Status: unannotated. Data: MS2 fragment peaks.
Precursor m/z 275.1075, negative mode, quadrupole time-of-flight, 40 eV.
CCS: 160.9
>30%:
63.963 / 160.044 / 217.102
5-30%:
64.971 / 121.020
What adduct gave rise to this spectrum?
[M-H]-
Can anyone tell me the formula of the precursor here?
C11H19N2O4S-
Interpret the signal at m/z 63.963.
O2S-
Which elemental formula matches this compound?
C11H20N2O4S
Which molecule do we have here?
2-({2-azabicyclo[2.2.1]heptane-2-sulfonyl}(propan-2-yl)amino)acetic acid
Please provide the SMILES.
C12CCC(C1)N(S(=O)(=O)N(CC(=O)O)C(C)C)C2
